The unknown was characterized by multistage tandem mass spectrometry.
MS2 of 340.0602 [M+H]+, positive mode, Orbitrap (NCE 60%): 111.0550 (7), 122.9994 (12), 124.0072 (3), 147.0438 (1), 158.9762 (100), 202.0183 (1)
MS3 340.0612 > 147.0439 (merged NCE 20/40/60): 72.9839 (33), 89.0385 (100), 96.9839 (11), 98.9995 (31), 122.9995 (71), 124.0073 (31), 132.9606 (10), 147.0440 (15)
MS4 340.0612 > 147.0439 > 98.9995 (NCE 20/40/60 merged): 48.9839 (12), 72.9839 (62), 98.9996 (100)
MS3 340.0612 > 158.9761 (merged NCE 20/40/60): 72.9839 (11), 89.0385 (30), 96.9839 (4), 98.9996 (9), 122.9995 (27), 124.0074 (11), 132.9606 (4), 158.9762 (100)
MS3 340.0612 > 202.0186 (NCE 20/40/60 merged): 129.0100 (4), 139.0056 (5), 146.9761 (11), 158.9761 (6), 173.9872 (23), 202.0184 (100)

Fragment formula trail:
C15H16Cl2N3O2+ -(C8H11N3O2)-> C7H5Cl2+
C15H16Cl2N3O2+ -(C6H6N2O2)-> C9H10Cl2N+
1. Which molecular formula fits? C15H15Cl2N3O2
2. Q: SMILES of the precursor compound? CCN(Cc1ccc(Cl)c(Cl)c1)C(=O)c1ccnc(OC)n1
